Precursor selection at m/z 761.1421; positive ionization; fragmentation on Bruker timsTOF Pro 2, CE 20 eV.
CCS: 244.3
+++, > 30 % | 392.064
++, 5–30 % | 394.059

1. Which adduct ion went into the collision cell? [2M+Na]+
2. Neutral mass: 369.0759
3. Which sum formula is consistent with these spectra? C16H14F3N3O2S
